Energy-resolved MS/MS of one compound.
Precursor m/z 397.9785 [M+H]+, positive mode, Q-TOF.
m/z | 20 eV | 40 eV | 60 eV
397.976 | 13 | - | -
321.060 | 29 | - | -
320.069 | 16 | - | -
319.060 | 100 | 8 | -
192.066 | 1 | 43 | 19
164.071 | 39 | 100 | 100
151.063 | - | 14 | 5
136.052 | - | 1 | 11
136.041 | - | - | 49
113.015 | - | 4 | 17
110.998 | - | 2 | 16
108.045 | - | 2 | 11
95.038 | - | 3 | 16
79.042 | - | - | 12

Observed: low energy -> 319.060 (C16H14ClNO4+) base peak; high energy -> 164.071 (C9H10NO2+) base peak.
Formula: C16H13BrClNO4
Smiles: O=C(COc1ccc(Cl)cc1)Nc1cc2c(cc1Br)OCCO2
